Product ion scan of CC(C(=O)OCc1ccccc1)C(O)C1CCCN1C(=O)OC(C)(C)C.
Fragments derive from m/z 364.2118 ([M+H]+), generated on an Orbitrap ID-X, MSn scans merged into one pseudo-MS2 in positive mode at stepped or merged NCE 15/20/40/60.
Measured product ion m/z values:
91.054 999
264.160 503
65.038 187
156.102 95
138.091 49
110.096 24
246.149 24
51.023 21
63.023 20
